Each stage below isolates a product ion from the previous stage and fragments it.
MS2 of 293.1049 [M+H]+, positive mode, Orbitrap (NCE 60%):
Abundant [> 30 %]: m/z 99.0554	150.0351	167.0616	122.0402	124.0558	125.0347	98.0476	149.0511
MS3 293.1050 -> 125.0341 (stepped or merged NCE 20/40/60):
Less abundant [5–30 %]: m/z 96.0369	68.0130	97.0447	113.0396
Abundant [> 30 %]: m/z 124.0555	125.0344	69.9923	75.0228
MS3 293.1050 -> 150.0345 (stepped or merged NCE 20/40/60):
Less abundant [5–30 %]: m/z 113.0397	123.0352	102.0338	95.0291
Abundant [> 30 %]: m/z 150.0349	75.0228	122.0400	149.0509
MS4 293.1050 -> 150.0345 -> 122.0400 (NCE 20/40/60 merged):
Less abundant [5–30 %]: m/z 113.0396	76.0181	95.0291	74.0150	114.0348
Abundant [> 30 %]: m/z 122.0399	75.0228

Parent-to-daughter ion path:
C13H14FN4O3+ -(C8H9FN2O)-> C5H5N2O2+
C13H14FN4O3+ -(C5H9N3O2)-> C8H5FNO+ -(CO)-> C7H5FN+
- Molecular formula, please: C13H13FN4O3
- 2D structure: Cc1cc(NC(=O)CNc2ccc(F)c(C(N)=O)c2)no1
